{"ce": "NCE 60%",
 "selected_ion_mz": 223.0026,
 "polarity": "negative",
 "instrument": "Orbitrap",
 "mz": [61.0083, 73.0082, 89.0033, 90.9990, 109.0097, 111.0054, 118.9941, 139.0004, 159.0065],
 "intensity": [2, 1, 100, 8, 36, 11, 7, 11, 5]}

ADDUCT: [M-H]-
FORMULA: C8H4F4O3
GROUPS: carboxylic acid, benzene ring, aryl fluoride
NAME: 4-(difluoromethoxy)-2,6-difluorobenzoic acid
SMILES: O=C(O)c1c(F)cc(OC(F)F)cc1F
